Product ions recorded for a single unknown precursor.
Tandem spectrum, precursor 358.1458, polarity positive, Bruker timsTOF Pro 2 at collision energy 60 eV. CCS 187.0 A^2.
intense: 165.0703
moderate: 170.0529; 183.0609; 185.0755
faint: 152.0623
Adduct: [M+H]+
Neutral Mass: 357.1376
Precursor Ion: C20H21FNO4+
Fragments: 185.0755 C13H10F+, 183.0609 C13H8F+, 165.0703 C13H9+
Formula: C20H20FNO4
Rdbe: 11
Groups: carboxylic acid, amide, benzene ring, aryl fluoride
Smiles: CC1CC(C(=O)NC(c2ccccc2)c2cccc(F)c2)OC1C(=O)O
Name: rac-(2R,3R,5R)-5-{[(3-fluorophenyl)(phenyl)methyl]carbamoyl}-3-methyloxolane-2-carboxylic acid
